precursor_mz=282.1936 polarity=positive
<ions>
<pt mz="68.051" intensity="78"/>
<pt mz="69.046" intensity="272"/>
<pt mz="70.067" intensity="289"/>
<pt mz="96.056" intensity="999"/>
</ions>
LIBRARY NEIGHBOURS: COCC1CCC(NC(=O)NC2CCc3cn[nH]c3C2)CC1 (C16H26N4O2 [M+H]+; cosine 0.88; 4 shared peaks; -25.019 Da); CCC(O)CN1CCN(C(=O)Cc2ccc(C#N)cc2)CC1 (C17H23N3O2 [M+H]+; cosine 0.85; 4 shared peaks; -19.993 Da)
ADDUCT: [M+H]+
NEUTRAL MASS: 281.1852
FORMULA: C13H23N5O2
DIAGNOSTIC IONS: 70.067 = pyrrolinium (proline/pyrrolidine immonium)
SMILES: Cn1cnc(CNC(=O)N2CCC(OCC(C)C)C2)n1
INSTRUMENT: Bruker timsTOF Pro 2
COLLISION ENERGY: 60 eV
